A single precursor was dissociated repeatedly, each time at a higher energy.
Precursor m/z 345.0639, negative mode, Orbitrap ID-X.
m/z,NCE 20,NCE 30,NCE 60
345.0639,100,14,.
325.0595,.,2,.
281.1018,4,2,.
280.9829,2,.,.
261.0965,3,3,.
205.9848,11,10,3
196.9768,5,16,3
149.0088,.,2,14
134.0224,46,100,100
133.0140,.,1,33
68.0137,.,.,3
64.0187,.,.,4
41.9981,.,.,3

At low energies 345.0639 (C13H12F3N4O2S-) dominates the spectrum; 134.0224 (C5H3F3N-) does so at high energies.
- Adduct: [M-H]-
- Determine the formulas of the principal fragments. 196.9768 C5H2F3NO2S-; 134.0224 C5H3F3N-
- Empirical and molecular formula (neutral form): C13H13F3N4O2S
- Structure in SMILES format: O=S(=O)(Nc1cnc(CC2CC2)nc1)c1c[nH]c(C(F)(F)F)c1
